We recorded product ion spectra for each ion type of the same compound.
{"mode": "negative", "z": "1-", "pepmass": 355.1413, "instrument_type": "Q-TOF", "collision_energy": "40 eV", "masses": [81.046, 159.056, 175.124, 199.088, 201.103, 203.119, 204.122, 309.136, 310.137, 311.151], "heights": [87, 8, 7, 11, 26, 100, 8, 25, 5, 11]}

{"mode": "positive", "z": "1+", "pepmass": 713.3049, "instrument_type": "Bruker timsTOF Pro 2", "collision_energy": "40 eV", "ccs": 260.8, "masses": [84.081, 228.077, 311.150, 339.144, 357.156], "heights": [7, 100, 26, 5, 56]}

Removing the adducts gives 356.1486 from 355.1413 as [M-H]-, 356.1488 from 713.3049 as [2M+H]+.
Empirical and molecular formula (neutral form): C18H20N4O4. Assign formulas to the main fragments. from the [2M+H]+ precursor, 357.156 C18H21N4O4+, 311.150 C17H19N4O2+, 228.077 C12H10N3O2+, 84.081 C5H10N+. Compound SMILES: C(=O)(Nc1cccc(C(=O)N2CCCCC2C(=O)O)c1)c1cnn(C)c1.
